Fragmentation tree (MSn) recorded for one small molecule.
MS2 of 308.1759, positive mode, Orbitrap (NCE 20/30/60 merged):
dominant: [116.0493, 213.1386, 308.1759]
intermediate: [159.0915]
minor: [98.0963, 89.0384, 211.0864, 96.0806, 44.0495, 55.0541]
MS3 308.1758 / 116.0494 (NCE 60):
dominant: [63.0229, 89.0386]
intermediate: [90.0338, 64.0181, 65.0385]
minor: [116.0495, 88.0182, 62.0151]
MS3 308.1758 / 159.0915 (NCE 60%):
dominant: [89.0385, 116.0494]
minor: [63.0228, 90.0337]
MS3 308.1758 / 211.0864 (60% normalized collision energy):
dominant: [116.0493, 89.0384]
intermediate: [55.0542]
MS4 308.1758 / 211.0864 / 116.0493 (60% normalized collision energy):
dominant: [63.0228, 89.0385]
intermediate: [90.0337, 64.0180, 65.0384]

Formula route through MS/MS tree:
C19H22N3O+, minus C11H16N2O gives C8H6N+
C19H22N3O+, minus C9H11NO gives C10H11N2+
ADDUCT	[M+H]+
FORMULA	C19H21N3O
SMILES	N#Cc1ccc(CN2CCCC(COc3ccncc3)C2)cc1
